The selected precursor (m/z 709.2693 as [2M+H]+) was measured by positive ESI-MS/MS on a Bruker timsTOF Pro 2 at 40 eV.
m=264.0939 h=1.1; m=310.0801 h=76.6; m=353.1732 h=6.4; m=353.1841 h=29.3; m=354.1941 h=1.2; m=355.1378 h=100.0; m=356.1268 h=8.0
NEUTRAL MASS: 354.1304
FORMULA: C16H17F3N4O2
FRAGMENTS: 355.1378 C16H18F3N4O2+; 310.0801 C14H11F3N3O2+
SMILES: c1(NC(=O)c2ccnn2CC(F)(F)F)cc(C(=O)NCC)ccc1C
